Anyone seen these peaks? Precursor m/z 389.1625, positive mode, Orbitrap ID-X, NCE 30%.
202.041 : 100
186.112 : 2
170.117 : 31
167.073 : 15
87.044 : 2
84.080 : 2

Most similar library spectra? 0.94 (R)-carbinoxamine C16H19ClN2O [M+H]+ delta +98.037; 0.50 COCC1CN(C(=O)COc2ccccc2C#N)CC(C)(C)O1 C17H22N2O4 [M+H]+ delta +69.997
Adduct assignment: [M+H]+
Exact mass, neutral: 388.1554
Candidate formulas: C12H21FN10O2S (-0.4 ppm), C21H25ClN2O3 (-0.4 ppm), C18H25FO8 (+4.8 ppm); 55 CHNOPSFCl formulas within 5 ppm
Elemental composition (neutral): C21H25ClN2O3
Assign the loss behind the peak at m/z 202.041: C9H17NO3
Are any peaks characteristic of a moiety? 84.080 = tetrahydropyridinium (piperidine type)
Ontology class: Benzene and substituted derivatives / Benzylethers
What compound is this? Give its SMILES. O=C(O)CCCN1CCC(OC(c2ccc(Cl)cc2)c2ccccn2)CC1
What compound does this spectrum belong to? Bepotastine
